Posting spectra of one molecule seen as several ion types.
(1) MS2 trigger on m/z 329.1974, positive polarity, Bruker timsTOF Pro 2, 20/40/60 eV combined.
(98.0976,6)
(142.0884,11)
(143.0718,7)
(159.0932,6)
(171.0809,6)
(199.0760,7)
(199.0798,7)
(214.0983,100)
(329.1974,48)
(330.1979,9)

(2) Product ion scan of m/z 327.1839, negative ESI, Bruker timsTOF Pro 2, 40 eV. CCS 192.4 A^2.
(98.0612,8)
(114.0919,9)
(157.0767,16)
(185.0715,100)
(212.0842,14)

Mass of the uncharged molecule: 328.1901 from 329.1974 as [M+H]+, 328.1912 from 327.1839 as [M-H]-.
Q: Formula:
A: C18H24N4O2
Q: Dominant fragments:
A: from the [M+H]+ precursor, 214.0983 C12H12N3O+; 159.0932 C10H11N2+; 142.0884 C7H12NO2+; 98.0976 C6H12N+
Q: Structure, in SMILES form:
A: Cc1ccc(-n2cc(NC(=O)N3CCC(C)(O)CC3)cn2)c(C)c1
